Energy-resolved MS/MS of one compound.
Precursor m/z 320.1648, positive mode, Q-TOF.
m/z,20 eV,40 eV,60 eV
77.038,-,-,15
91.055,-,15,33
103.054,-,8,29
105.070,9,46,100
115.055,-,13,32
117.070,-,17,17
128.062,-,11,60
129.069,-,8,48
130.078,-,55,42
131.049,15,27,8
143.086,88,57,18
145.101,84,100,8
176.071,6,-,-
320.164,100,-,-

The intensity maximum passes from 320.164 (C21H22NO2+) at low energy to 105.070 (C8H9+) at high energy.
1. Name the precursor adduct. [M+H-H2O]+
2. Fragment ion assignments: 145.101 C11H13+; 143.086 C11H11+; 131.049 C9H7O+; 130.078 C10H10+; 129.069 C10H9+; 128.062 C10H8+; 117.070 C9H9+; 115.055 C9H7+
3. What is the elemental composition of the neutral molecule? C21H23NO3
4. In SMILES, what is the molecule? Cc1cccc(CC2CN(C(=O)CC(C(=O)O)c3ccccc3)C2)c1
